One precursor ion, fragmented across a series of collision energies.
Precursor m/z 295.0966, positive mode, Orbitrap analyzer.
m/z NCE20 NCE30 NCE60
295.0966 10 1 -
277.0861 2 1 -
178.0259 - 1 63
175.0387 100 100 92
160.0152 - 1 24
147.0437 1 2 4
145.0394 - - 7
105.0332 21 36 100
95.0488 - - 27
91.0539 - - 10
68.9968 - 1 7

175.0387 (C10H7O3+) is most intense at low collision energy but is overtaken by 105.0332 (C7H5O+) at high collision energy.
{"adduct": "[M+H]+", "fragments": "175.0387 C10H7O3+; 160.0152 C9H4O3+; 105.0332 C7H5O+", "formula": "C18H14O4", "class": "Phenylpropanoids and polyketides / Linear 1,3-diarylpropanoids", "smiles": "COc1c(C(=O)CC(=O)c2ccccc2)ccc2occc12", "name": "Pongamol", "reported_from": "Pongamia pinnata, Tephrosia purpurea, Tephrosia falciformis, among others"}
